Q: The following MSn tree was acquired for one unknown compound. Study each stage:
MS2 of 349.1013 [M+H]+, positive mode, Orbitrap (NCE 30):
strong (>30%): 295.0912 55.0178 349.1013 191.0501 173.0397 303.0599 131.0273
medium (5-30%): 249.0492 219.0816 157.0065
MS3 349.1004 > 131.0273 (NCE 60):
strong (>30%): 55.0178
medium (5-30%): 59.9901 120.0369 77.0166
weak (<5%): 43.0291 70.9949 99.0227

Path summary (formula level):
C17H18FN2O3S+ -(C13H11FO2)-> C4H7N2OS+
Formula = C17H17FN2O3S
Smiles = CCOC(=O)C1=C(C)N=C2SCCC(=O)N2C1c1cccc(F)c1
